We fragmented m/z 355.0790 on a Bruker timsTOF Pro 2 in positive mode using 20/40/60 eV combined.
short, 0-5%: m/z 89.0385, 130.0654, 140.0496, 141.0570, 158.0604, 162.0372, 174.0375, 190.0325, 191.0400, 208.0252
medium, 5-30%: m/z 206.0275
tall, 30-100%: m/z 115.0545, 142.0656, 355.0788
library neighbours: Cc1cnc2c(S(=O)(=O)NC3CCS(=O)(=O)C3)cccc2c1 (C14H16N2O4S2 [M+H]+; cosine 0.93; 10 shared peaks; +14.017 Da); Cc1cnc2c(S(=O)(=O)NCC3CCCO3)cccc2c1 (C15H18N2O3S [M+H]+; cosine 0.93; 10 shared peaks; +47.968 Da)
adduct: [M+H]+
formula: C15H18N2O4S2
fragments: 206.0275 C10H8NO2S+, 142.0656 C10H8N+, 140.0496 C10H6N+
smiles: Cc1cnc2c(S(=O)(=O)NCC3CCS(=O)(=O)C3)cccc2c1
name: N-[(1,1-dioxo-1lambda6-thiolan-3-yl)methyl]-3-methylquinoline-8-sulfonamide
